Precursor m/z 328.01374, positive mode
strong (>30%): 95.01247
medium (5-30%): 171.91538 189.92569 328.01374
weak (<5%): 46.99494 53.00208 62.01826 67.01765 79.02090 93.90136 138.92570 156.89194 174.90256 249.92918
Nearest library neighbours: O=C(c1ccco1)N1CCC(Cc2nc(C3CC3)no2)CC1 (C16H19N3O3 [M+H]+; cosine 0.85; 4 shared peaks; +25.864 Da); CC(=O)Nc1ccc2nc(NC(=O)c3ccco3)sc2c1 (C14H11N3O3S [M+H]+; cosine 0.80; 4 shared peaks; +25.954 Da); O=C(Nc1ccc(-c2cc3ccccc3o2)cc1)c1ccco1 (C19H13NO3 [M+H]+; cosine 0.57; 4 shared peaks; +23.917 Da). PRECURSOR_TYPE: [M+H]+. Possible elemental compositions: C14H11Cl2NO4 (-0.2 ppm), C9H8ClF2N3O6 (-1.5 ppm), C14H6F4NO2P (-2.3 ppm), C9H11Cl2F4NO3 (+3.8 ppm), C12H9NO8S (+4.8 ppm); 47 CHNOPSFCl formulas within 5 ppm. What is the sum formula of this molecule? C14H11Cl2NO4. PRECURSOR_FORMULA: C14H12Cl2NO4+. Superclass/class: Benzenoids > Phenol esters. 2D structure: CN(C(=O)C(Cl)Cl)c1ccc(OC(=O)c2ccco2)cc1. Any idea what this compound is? Diloxanide furoate. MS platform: Orbitrap ID-X, MSn scans merged into one pseudo-MS2. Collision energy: stepped or merged NCE 20/30/40/60.
